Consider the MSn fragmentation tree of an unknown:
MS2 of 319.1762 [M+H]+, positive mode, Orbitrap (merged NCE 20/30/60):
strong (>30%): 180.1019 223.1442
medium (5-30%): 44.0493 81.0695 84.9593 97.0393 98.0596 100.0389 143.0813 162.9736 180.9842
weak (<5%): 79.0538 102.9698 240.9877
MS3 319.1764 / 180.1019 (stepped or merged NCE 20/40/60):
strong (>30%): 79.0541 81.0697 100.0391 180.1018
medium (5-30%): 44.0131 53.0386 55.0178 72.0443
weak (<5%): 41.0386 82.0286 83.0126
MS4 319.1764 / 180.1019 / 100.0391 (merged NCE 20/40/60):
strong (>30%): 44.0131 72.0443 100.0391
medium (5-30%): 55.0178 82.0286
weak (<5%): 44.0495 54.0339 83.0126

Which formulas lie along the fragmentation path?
C16H23N4O3+, minus C6H9N3O gives C10H14NO2+, minus C6H8 gives C4H6NO2+
{"formula": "C16H22N4O3", "smiles": "CN1CC(C(=O)NC2CCC(Oc3ncccn3)CC2)CC1=O"}
